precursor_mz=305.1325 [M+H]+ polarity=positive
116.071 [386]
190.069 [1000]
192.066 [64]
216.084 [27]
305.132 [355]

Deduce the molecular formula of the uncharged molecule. C16H20N2O2S
Which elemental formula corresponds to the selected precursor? C16H21N2O2S+
Structure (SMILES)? Cc1ccc(-c2nc(C)c(C(C)N(C)CC(=O)O)s2)cc1
MS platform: Bruker timsTOF Pro 2
CE: 20 eV
Collision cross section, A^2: 173.9
